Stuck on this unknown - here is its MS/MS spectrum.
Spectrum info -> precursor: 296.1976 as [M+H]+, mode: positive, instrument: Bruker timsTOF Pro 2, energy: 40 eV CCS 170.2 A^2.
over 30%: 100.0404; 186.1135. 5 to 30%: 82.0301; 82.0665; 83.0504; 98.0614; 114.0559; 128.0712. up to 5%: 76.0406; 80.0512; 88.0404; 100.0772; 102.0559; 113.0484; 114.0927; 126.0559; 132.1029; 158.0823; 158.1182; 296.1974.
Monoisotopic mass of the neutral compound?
295.1896
Product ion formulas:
186.1135 C9H16NO3+, 128.0712 C6H10NO2+, 114.0559 C5H8NO2+, 100.0404 C4H6NO2+, 98.0614 C5H8NO+, 83.0504 C5H7O+, 82.0665 C5H8N+, 82.0301 C4H4NO+
What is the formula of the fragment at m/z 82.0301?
C4H4NO+
Going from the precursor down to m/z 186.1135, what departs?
C6H10N2
Identify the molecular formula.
C15H25N3O3
Structure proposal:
COC1CC(CO)N(C(=O)CCn2ccnc2C(C)C)C1
